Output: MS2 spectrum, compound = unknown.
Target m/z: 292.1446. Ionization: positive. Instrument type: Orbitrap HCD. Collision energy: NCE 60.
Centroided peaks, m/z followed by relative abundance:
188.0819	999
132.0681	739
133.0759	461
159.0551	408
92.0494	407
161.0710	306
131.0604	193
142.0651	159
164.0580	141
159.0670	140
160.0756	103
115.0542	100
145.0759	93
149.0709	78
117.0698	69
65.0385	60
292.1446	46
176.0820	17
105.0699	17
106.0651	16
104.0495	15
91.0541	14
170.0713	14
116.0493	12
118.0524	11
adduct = [M+H]+
neutral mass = 291.1372
precursor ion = C18H18N3O+
fragments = 188.0819 C10H10N3O+; 161.0710 C9H9N2O+; 159.0551 C9H7N2O+; 133.0759 C8H9N2+; 132.0681 C8H8N2+
formula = C18H17N3O
rdbe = 12
smiles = Cn1cnc2cc(C(=O)N3CCc4ccccc4C3)ccc21
